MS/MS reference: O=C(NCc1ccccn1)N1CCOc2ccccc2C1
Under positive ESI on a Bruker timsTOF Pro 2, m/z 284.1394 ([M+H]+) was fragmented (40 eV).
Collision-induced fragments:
>30%	92.050	135.056
5-30%	105.070	107.050	133.065	150.091
<5%	65.039	91.054
